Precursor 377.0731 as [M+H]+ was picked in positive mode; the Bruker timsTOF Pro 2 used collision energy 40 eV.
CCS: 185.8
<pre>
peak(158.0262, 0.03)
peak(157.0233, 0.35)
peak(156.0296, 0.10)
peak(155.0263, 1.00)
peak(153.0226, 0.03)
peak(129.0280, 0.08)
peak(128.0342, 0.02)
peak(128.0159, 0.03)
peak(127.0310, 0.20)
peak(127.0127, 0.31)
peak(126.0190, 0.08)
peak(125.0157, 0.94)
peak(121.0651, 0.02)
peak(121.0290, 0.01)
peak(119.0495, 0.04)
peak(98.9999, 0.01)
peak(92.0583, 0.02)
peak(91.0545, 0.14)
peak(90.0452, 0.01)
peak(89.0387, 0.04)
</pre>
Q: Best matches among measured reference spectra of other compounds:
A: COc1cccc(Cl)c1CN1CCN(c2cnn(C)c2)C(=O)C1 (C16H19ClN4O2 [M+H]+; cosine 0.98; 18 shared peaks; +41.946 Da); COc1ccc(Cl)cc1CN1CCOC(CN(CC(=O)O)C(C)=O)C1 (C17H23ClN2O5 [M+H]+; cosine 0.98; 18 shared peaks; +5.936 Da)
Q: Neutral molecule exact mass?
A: 376.0648
Q: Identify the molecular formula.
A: C18H17ClN2O3S
Q: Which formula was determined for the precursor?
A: C18H18ClN2O3S+
Q: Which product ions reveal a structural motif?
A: 125.0157 = chlorobenzyl; 91.0545 = benzyl/tropylium
Q: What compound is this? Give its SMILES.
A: CCOc1ccccc1-c1nnc(SCc2c(Cl)cccc2OC)o1
